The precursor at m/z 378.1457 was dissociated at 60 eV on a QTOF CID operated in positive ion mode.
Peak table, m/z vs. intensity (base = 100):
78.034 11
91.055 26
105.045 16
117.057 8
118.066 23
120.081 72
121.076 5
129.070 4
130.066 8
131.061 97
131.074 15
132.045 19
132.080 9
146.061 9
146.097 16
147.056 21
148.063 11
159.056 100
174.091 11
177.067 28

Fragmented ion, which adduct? [M+H]+
Molecular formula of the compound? C21H19N3O4
Structure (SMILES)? Cc1ccc(N2CC(C(=O)OCc3cc(=O)n4ccccc4n3)CC2=O)cc1
